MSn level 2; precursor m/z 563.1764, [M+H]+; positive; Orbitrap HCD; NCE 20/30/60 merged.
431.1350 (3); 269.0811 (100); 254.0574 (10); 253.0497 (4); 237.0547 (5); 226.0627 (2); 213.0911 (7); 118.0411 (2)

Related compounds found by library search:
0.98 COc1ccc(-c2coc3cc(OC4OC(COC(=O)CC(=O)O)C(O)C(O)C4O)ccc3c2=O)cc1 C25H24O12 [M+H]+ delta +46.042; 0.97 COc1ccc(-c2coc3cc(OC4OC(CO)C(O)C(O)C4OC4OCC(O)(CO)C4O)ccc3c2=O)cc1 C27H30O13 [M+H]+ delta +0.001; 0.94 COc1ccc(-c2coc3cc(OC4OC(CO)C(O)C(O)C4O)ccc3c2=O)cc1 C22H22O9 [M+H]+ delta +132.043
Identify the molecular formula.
C27H30O13
Interpreted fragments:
269.0811 C16H13O4+; 254.0574 C15H10O4+; 253.0497 C15H9O4+; 237.0547 C15H9O3+
NP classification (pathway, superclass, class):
Shikimates and Phenylpropanoids / Isoflavonoids
Identify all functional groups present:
alcohol, methoxy, glycoside, benzene ring
What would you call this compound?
4'-Methoxy-7-[6-O-D-apio-beta-D-furanosyl-beta-D-glucopyranosyloxy]isoflavone
What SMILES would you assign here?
COc1ccc(-c2coc3cc(OC4OC(COC5OCC(O)(CO)C5O)C(O)C(O)C4O)ccc3c2=O)cc1
